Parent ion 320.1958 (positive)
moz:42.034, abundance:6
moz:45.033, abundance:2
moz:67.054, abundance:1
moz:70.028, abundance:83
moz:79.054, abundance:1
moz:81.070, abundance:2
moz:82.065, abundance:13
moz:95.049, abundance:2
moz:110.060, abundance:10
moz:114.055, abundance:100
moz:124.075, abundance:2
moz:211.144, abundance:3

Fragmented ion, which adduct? [M+H]+
Formula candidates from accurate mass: C11H26N7O2P (-0.1 ppm), C12H26ClN7O (-0.7 ppm), C17H28ClF2N (+2.2 ppm), C15H27F2N3S (-2.7 ppm), C17H25N3O3 (-3.3 ppm); 8 CHNOPSFCl formulas within 5 ppm
Predicted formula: C17H25N3O3
Which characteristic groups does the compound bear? urea; pyridine; piperidine; morpholine
Please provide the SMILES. Cc1cnccc1OCC1CCN(C(=O)N2CCOCC2)CC1
Q: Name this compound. 4-(4-{[(3-methylpyridin-4-yl)oxy]methyl}piperidine-1-carbonyl)morpholine
Which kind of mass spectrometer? Orbitrap ID-X
Which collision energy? 60% (normalized)
